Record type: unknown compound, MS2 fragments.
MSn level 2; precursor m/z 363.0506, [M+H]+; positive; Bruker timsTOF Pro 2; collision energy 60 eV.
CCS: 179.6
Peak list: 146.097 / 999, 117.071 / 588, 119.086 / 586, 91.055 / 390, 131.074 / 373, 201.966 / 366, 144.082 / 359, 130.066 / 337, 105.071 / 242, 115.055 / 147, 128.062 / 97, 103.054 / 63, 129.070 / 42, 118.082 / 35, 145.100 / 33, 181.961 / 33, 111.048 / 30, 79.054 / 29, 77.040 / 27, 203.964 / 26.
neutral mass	362.0430
precursor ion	C17H17BrFN2O+
fragments	201.966 C7H6BrFN+; 181.961 C7H5BrN+; 129.070 C10H9+; 128.062 C10H8+; 103.054 C8H7+; 91.055 C7H7+
diagnostic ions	91.055 = benzyl/tropylium
formula	C17H16BrFN2O
rdbe	10
groups	amide, tertiary amine, benzene ring, aryl fluoride, aryl bromide
smiles	c1cc(Br)cc(F)c1NC(=O)CN1CCc2ccccc2C1
